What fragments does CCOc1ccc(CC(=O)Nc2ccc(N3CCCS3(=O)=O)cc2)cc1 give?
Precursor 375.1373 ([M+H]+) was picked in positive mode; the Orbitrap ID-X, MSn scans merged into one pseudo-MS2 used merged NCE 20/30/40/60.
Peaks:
ProductMz	77.0384	93.0571	94.0650	95.0490	107.0490	121.0758	130.0649	135.0803	147.0915	283.1443	309.1599	375.1371
INTENSITY	15.3	11.7	9.8	11.0	71.1	29.4	12.2	43.6	25.7	37.4	33.6	100.0
ann	C6H5+	C6H7N+	C6H8N+	C6H7O+	C7H7O+	C7H9N2+	C9H8N+	C9H11O+	C9H11N2+	C17H19N2O2+	C19H21N2O2+	C19H23N2O4S+
